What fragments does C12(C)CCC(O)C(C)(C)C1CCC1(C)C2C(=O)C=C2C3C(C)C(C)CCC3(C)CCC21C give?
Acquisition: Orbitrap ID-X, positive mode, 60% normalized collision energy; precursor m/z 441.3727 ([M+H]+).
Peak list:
69.069 50
81.069 60
95.085 98
107.085 71
109.101 62
119.085 33
121.101 63
123.116 41
133.101 47
135.080 38
135.116 55
149.096 100
